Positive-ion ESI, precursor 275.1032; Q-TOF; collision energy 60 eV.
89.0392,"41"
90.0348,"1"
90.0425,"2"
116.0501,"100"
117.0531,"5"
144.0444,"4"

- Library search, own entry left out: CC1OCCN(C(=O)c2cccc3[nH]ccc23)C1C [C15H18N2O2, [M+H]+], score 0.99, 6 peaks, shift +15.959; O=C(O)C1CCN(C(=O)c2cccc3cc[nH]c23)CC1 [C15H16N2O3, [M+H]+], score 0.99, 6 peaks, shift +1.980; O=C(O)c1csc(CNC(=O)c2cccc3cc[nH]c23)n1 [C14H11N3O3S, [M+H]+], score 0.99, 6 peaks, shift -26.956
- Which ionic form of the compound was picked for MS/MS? [M+H]+
- What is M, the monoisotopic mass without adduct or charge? 274.0954
- Which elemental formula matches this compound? C14H14N2O4
- What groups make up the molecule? carboxylic acid, amide, benzene ring, indole, morpholine
- Structure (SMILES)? O=C(O)C1CN(C(=O)c2cccc3cc[nH]c23)CCO1
